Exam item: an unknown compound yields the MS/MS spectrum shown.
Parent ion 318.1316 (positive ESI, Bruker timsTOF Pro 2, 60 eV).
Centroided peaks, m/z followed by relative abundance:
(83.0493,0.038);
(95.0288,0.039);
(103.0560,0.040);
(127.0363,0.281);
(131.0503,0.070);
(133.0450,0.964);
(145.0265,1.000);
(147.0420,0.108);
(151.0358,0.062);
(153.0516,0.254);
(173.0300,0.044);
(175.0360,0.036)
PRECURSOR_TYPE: [M+H]+. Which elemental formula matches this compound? C15H18F3NO3. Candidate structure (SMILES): O=C(NCC(O)COc1ccc(C(F)(F)F)cc1)C1CCC1.
